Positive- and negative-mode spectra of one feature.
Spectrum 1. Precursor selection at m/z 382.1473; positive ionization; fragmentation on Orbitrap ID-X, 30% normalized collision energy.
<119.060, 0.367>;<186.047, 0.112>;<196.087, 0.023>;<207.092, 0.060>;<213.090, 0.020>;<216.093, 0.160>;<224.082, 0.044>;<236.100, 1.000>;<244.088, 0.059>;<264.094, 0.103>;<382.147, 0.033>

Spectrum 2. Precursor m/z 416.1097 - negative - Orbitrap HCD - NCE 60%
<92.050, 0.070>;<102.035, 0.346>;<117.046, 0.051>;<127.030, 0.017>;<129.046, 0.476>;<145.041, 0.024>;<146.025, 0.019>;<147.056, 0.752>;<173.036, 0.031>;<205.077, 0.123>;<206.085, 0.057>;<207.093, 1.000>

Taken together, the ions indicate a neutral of 381.1400 from 382.1473 as [M+H]+, 381.1403 from 416.1097 as [M+Cl]-.
1. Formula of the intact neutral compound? C20H17F2N5O
2. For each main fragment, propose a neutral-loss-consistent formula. from the [M+H]+ precursor, 264.094 C13H12F2N3O+, 236.100 C12H12F2N3+, 216.093 C12H11FN3+, 186.047 C7H6F2N3O+, 119.060 C7H7N2+
3. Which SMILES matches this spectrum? Cn1ncc(NC(=O)C(c2ccccc2)n2cnc3ccccc32)c1C(F)F
